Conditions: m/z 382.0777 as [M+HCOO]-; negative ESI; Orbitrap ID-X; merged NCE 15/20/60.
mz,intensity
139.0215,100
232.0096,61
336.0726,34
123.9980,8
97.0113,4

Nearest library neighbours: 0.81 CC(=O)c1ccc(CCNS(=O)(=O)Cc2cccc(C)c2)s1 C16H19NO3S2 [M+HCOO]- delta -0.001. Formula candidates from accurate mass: C10H20N5O2PS2 (-0.3 ppm), C9H22ClFN3O3PS (+0.9 ppm), C8H18ClF2N5O3S (+2.4 ppm), C16H19NO3S2 (-3.4 ppm), C8H12F5N5O4 (-4.3 ppm); 41 CHNOPSFCl formulas within 5 ppm. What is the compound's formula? C16H19NO3S2. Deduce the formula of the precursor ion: C17H20NO5S2-. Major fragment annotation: 336.0726 C16H18NO3S2-, 232.0096 C8H10NO3S2-, 139.0215 C7H7OS-, 123.9980 C6H4OS-, 97.0113 C5H5S-. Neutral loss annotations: CH2O2 (formic acid from the adduct) to 336.0726. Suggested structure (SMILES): CC(=O)c1ccc(CCNS(=O)(=O)CCc2ccccc2)s1.
